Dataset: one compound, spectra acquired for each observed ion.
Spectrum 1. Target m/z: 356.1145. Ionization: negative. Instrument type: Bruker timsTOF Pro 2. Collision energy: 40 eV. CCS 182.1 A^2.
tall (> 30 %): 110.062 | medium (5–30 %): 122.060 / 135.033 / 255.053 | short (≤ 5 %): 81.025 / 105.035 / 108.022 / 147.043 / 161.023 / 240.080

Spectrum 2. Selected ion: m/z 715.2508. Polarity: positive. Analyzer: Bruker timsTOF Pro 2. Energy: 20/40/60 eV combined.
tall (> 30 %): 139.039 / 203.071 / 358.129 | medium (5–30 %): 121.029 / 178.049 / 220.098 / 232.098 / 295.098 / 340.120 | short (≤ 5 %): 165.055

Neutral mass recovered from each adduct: 357.1218 from 356.1145 as [M-H]-; 357.1218 from 715.2508 as [2M+H]+.
FORMULA	C19H19NO6
FRAGMENTS	from the [2M+H]+ precursor, 358.129 C19H20NO6+; 340.120 C19H18NO5+; 203.071 C12H11O3+; 178.049 C9H8NO3+; 139.039 C7H7O3+
NAME	5-({[2-(2,3-dihydro-1,4-benzodioxin-6-yl)cyclopropyl]formamido}methyl)-2-methylfuran-3-carboxylic acid
SMILES	O1CCOc2cc(C3CC3C(=O)NCc3cc(C(=O)O)c(C)o3)ccc21
